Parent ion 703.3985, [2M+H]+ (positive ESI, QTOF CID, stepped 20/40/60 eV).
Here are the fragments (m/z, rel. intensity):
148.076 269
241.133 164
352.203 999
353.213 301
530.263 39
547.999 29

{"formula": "C21H25N3O2", "smiles": "O=C(CC1CCCN1)NC(Cc1ccccc1)C(=O)Nc1ccccc1", "name": "N,3-diphenyl-2-[2-(pyrrolidin-2-yl)acetamido]propanamide"}
